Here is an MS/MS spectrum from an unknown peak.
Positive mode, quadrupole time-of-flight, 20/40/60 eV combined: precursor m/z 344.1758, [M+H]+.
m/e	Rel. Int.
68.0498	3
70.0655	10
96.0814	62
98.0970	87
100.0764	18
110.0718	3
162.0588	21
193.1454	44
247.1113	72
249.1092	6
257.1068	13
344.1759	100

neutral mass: 343.1678
precursor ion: C14H26N5O3S+
fragments: 247.1113 C10H19N2O3S+; 193.1454 C10H17N4+; 162.0588 C6H12NO2S+; 98.0970 C6H12N+; 96.0814 C6H10N+
formula: C14H25N5O3S
rdbe: 5
groups: tertiary amine; sulfonamide; piperidine; morpholine
smiles: CCn1ncnc1CN1CCCC(S(=O)(=O)N2CCOCC2)C1
